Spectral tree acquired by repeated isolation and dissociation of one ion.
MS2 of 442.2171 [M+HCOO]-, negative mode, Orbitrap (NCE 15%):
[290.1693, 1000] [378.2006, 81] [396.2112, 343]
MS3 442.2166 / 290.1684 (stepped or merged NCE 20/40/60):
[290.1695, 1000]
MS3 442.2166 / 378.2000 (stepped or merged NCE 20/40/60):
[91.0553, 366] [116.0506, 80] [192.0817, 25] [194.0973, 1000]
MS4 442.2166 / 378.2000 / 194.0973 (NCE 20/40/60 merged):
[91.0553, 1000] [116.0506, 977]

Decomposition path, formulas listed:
C24H32N3O3S-, minus C8H8O3 gives C16H24N3S-
C24H32N3O3S-, minus CH4O3 gives C23H28N3S-, minus C9H16N2S gives C14H12N-
1. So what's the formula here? C23H31N3OS
2. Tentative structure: CN(C)C1CCCCC1NC(=S)NC(c1ccccc1)C(O)c1ccccc1
